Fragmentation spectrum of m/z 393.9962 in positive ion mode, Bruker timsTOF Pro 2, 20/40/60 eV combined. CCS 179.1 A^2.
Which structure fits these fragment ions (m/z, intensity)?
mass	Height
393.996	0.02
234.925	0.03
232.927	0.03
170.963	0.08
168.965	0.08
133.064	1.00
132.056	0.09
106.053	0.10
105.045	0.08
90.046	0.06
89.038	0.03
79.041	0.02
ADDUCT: [M+H]+
FORMULA: C14H12BrN5O2S
SMILES: Cc1cc(S(=O)(=O)Nc2ccccc2-n2cnnn2)ccc1Br
